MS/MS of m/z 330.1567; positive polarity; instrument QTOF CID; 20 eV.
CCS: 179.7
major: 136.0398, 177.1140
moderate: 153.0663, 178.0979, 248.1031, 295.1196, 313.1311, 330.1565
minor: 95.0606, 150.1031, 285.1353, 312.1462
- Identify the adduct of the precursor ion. [M+H]+
- Elemental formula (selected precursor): C16H20N5O3+
- Give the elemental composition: C16H19N5O3
- Proposed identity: 2-methoxy-N-[(2R,3R)-2-(1-methyl-1H-pyrazol-5-yl)-6-oxopiperidin-3-yl]pyridine-3-carboxamide
- Any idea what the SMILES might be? c1ccc(C(=O)NC2CCC(=O)NC2c2ccnn2C)c(OC)n1
